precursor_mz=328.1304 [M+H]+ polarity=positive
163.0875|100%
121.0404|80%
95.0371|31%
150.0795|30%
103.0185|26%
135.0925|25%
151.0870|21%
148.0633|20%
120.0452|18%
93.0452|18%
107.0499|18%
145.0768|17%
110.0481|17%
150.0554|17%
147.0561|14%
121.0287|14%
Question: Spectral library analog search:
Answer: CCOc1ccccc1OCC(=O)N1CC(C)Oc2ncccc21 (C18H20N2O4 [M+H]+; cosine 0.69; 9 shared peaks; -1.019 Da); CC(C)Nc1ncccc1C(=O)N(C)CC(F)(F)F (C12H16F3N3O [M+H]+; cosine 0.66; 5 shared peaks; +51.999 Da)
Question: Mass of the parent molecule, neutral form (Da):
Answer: 327.1219
Question: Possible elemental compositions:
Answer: C13H24F2NO2PS (-0.7 ppm), C17H17N3O4 (+3.7 ppm), C15H19F2N3OS (+4.4 ppm); 49 CHNOPSFCl formulas within 10 ppm
Question: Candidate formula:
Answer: C17H17N3O4
Question: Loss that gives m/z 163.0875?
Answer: C8H7NO3
Question: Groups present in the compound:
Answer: amide; benzene ring; pyridine
Question: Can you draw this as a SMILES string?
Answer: CC1CN(C(=O)COc2ccc(C(N)=O)cc2)c2cccnc2O1
Question: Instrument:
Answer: Bruker timsTOF Pro 2
Question: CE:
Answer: 40 eV
